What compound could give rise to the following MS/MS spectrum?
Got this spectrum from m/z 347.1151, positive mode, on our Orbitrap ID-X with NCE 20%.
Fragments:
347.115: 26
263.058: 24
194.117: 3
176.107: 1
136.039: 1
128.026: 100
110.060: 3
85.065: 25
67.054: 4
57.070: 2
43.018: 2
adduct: [M+H]+
neutral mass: 346.1084
precursor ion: C18H20ClN2O3+
fragments: 263.058 C13H12ClN2O2+, 128.026 C6H7ClN+, 85.065 C5H9O+, 67.054 C5H7+
formula: C18H19ClN2O3
rdbe: 10
groups: urea; benzene ring; aryl chloride
smiles: Clc1ccc(NC(=O)Nc2cccc(OCC3CCCO3)c2)cc1
